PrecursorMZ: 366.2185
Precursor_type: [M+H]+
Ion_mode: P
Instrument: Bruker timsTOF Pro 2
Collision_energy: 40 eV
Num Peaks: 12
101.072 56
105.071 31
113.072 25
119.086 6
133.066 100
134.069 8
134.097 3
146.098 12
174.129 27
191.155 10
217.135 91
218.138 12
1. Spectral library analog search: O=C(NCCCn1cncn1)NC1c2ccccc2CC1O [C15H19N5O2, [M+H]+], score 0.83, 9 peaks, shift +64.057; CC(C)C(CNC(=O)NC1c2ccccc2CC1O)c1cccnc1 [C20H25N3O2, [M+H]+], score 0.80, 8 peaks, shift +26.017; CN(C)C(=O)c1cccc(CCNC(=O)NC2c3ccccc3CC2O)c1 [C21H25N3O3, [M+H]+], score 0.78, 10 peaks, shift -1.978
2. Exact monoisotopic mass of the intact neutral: 365.2103
3. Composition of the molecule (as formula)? C22H27N3O2
4. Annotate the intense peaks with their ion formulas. 217.135 C13H17N2O+; 174.129 C12H16N+; 133.066 C9H9O+; 105.071 C8H9+; 101.072 C4H9N2O+
5. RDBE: 11
6. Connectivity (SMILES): O=C(NCCCN1CCc2ccccc2C1)NC1CCOc2ccccc21
